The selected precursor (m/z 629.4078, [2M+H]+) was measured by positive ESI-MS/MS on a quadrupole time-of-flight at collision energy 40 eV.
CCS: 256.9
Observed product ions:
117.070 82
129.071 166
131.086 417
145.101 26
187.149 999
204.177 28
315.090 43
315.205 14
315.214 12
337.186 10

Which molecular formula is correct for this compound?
C19H26N2O2
Which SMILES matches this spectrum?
CC(C)Cc1ccc(C(NC(=O)C2CCC(=O)N2)C2CC2)cc1
